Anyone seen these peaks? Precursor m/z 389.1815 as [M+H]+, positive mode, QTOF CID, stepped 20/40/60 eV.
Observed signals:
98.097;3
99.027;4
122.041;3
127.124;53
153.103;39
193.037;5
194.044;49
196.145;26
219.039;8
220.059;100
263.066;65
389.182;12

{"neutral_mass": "388.1733", "precursor_ion": "C20H26FN4OS+", "fragments": "263.066 C13H12FN2OS+; 220.059 C12H11FNS+; 127.124 C7H15N2+", "formula": "C20H25FN4OS", "rdbe": "10", "groups": "tertiary amine; urea; benzene ring; piperazine; thiazole; aryl fluoride", "smiles": "Cc1nc(-c2ccc(F)cc2)sc1C(C)NC(=O)N1CCN(C2CC2)CC1"}
